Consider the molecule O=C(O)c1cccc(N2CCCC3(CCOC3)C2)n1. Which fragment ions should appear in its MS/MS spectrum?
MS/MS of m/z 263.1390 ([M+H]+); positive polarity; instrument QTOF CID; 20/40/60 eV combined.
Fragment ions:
Peak,Product m/z,rel. int.
1,81.058,11
2,94.066,8
3,119.061,6
4,121.077,45
5,123.093,10
6,217.135,76
7,245.129,11
8,263.140,100
